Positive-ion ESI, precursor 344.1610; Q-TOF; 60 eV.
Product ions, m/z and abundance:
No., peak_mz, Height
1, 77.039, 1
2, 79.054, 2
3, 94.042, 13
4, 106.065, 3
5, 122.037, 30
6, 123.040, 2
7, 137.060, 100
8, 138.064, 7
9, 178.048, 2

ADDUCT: [M+H]+
NEUTRAL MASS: 343.1532
PRECURSOR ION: C18H22N3O4+
FRAGMENTS: 137.060 C8H9O2+; 106.065 C7H8N+
FORMULA: C18H21N3O4
RDBE: 10
GROUPS: amide, methoxy, benzene ring
SMILES: c1cc(OCC(N)=O)c(OC)cc1CNC(=O)c1cccn1C1CC1
